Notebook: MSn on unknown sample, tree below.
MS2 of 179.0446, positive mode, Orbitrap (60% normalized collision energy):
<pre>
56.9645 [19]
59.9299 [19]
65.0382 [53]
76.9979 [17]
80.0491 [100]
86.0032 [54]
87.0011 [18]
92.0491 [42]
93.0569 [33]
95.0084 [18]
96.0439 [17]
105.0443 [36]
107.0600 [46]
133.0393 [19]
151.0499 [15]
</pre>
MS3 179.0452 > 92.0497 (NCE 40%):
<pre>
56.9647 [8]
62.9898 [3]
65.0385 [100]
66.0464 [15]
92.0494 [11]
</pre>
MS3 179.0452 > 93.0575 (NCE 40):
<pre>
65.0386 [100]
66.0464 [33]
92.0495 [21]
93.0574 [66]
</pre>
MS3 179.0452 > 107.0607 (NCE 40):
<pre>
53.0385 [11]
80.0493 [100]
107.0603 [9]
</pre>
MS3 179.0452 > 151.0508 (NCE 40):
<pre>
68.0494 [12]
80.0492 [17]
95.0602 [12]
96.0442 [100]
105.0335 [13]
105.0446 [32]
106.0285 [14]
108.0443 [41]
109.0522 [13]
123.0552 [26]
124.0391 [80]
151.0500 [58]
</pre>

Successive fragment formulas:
C8H7N2O3+ -(C2O3)-> C6H7N2+
C8H7N2O3+ -(CO)-> C7H7N2O2+
Ionized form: [M+H]+. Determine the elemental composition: C8H6N2O3. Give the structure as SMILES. O=C(O)c1ccc2[nH]c(=O)[nH]c2c1.
